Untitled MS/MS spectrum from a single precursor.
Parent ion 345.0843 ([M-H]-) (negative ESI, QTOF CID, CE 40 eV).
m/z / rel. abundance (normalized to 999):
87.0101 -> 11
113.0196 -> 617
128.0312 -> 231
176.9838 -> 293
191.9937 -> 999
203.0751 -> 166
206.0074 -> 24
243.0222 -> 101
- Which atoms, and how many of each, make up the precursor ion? C13H15F2N4O3S-
- Name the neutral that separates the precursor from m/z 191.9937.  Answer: C7H11N3O
- Elemental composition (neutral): C13H16F2N4O3S
- List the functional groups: alcohol; sulfonamide; benzene ring; aryl fluoride
- In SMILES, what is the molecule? CCC(O)Cn1cc(CNS(=O)(=O)c2ccc(F)c(F)c2)nn1
